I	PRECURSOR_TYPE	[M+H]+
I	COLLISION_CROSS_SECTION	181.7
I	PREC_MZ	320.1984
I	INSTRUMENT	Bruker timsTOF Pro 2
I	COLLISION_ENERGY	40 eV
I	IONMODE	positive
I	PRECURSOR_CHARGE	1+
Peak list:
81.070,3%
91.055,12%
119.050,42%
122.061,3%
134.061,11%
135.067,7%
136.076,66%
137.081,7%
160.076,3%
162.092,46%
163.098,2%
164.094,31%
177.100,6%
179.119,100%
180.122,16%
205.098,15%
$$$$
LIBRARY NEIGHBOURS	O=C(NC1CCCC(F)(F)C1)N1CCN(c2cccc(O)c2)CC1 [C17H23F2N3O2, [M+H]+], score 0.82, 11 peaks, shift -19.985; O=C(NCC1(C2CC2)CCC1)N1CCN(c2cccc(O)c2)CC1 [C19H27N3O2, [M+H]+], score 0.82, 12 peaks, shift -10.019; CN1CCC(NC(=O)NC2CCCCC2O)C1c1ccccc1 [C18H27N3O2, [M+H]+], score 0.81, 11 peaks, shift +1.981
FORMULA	C17H25N3O3
FRAGMENTS	179.119 C10H15N2O+; 164.094 C9H12N2O+; 162.092 C10H12NO+; 136.076 C8H10NO+; 119.050 C8H7O+
SMILES	CC1(C)OCCC1NC(=O)N1CCN(c2cccc(O)c2)CC1
